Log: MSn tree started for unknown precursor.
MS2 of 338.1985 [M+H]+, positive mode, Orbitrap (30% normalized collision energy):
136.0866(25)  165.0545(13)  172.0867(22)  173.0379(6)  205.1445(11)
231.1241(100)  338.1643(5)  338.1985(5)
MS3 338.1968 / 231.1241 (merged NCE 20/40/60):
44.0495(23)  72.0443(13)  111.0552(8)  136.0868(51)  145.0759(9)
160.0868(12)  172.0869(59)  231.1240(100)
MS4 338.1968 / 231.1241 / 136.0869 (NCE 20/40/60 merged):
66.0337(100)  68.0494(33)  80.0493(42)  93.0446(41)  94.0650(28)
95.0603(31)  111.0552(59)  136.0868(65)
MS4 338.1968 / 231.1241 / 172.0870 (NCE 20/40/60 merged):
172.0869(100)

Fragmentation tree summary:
C19H24N5O+, minus C7H9N gives C12H15N4O+, minus C5H5NO gives C7H10N3+
C19H24N5O+, minus C7H9N gives C12H15N4O+, minus C2H5NO gives C10H10N3+
Deduce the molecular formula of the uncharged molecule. C19H23N5O. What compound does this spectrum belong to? N-(2-methylphenyl)-5-(4-methylpyrimidin-2-yl)-octahydropyrrolo[3,4-c]pyrrole-2-carboxamide. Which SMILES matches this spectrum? Cc1ccnc(N2CC3CN(C(=O)Nc4ccccc4C)CC3C2)n1.
